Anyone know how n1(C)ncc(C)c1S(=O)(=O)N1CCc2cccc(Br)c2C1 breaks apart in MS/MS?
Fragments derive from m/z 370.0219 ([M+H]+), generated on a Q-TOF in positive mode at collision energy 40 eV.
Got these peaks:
95.0607 79 C5H7N2+
96.0686 126 C5H8N2+
97.0764 656 C5H9N2+
104.0627 88 C8H8+
111.0558 28
130.0655 507 C9H8N+
131.0731 278 C9H9N+
159.0227 44
161.0382 67 C5H9N2O2S+
182.9807 101 C8H8Br+
188.0492 321
207.9759 76 C9H7BrN+
209.9914 999 C9H9BrN+
370.0227 116 C14H17BrN3O2S+
Collision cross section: 170.4
